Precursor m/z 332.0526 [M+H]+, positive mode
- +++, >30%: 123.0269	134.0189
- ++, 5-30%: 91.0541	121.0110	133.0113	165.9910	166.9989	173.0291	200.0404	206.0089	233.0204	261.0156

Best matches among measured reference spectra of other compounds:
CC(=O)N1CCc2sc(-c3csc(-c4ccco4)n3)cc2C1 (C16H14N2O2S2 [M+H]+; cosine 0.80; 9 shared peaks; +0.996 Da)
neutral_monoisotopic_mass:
331.0449
Candidate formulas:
C17H8F3NO3 (-0.9 ppm), C15H13N3O2S2 (+1.2 ppm), C13H18NO3PS2 (-3.8 ppm), C8H18N3O5PS2 (+8.4 ppm); 91 CHNOPSFCl formulas within 10 ppm
MolecularFormula:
C15H13N3O2S2
Parent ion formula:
C15H14N3O2S2+
Which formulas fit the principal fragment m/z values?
261.0156 C12H9N2OS2+, 123.0269 C7H7S+, 121.0110 C7H5S+
Which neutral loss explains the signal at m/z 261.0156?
C3H5NO
What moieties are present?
amide; thiophene; thiazole
Structure, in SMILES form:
C1Cc2sc(-c3csc(-c4cocn4)n3)cc2CN1C(C)=O
Identify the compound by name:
1-{2-[2-(1,3-oxazol-4-yl)-1,3-thiazol-4-yl]-4H,5H,6H,7H-thieno[3,2-c]pyridin-5-yl}ethan-1-one
Instrument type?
Bruker timsTOF Pro 2
Collision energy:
60 eV
Collision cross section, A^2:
177.9
